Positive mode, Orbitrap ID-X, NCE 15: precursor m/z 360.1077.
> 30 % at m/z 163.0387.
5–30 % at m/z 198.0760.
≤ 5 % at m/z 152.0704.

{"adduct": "[M+H]+", "neutral_mass": "359.1005", "precursor_ion": "C18H18NO7+", "fragments": "198.0760 C9H12NO4+, 163.0387 C9H7O3+", "neutral_losses": "C9H6O3 (a caffeoyl unit) to 198.0760", "diagnostic_ions": "163.0387 = caffeoyl acylium", "formula": "C18H17NO7", "rdbe": "11", "class": "Organic acids and derivatives > Carboxylic acids and derivatives > Amino acids, peptides, and analogues", "groups": "carboxylic acid; amide; phenol; benzene ring", "name": "trans-Clovamide", "smiles": "O=C(C=Cc1ccc(O)c(O)c1)NC(Cc1ccc(O)c(O)c1)C(=O)O"}
